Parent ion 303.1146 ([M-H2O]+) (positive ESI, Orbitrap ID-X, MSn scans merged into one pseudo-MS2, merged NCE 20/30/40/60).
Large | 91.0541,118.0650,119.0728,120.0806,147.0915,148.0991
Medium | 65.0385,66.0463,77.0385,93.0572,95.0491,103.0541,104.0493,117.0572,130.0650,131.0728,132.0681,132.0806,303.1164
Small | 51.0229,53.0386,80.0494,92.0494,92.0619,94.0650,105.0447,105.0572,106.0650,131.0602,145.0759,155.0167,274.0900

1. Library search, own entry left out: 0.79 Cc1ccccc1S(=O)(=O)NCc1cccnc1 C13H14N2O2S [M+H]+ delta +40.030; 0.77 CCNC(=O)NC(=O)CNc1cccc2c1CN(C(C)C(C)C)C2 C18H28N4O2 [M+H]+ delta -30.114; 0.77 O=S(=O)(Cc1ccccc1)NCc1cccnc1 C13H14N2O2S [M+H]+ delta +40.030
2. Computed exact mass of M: 321.1259
3. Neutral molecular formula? C14H19N5O2S
